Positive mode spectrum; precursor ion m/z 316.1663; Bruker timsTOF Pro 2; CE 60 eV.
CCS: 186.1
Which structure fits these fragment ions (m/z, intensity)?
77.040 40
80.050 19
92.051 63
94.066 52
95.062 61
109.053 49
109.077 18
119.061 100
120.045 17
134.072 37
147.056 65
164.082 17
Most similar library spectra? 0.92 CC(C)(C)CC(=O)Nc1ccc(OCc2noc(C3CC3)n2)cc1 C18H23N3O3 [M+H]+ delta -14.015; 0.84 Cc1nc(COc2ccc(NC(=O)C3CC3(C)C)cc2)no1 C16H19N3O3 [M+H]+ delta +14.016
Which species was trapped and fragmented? [M+H]+
Which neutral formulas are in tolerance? C10H21N9OS (+0.1 ppm), C17H21N3O3 (+2.3 ppm), C13H27ClFNO4 (-7.1 ppm); 34 CHNOPSFCl formulas within 10 ppm
From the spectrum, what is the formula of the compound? C17H21N3O3
Main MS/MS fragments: 147.056 C8H7N2O+; 120.045 C7H6NO+; 109.053 C6H7NO+; 95.062 C5H7N2+; 94.066 C6H8N+; 92.051 C6H6N+; 80.050 C5H6N+; 77.040 C6H5+
Predicted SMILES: CCCCC(=O)Nc1ccc(OCc2noc(C3CC3)n2)cc1
